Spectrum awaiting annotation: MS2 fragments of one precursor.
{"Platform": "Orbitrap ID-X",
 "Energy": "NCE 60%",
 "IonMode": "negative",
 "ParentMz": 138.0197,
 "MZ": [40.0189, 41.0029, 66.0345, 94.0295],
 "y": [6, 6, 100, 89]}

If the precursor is [M-H]-, then M = 138.0197 + 1.0073 = 139.0270 Da.
The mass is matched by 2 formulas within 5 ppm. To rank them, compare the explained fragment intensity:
C6H5NO3 +0.2 ppm, 100%
C4H7F2NS +1.8 ppm, 53%
C4H7F2NS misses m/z 94.0295; C6H5NO3 gets it as C5H4NO-.
Highest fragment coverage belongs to C6H5NO3, which deviates by +0.2 ppm and has RDBE 5.
Sub-formulas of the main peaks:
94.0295 C5H4NO-, loss of carbon dioxide (CO2)
66.0345 C4H4N-, loss of C2O3
Substructure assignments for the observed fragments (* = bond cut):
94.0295 *c1ncccc1O
How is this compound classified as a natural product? Amino acids and Peptides > Small peptides
Documented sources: Streptomyces virginiae, Aloe africana
The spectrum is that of 3-HYDROXYPICOLINIC ACID, C6H5NO3, SMILES O=C(O)c1ncccc1O.
